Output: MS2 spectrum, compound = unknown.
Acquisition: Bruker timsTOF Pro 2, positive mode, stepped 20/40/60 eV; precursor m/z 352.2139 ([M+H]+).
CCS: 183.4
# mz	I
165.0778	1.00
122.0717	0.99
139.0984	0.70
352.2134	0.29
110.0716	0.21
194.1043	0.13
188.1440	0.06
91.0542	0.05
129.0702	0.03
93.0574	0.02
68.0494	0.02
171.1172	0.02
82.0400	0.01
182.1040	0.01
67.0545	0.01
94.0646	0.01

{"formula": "C20H25N5O", "smiles": "O=C(NCc1nnc2n1CCC2)N1CC2CCCCC21c1ccccc1", "name": "6-phenyl-N-({5H,6H,7H-pyrrolo[2,1-c][1,2,4]triazol-3-yl}methyl)-7-azabicyclo[4.2.0]octane-7-carboxamide"}
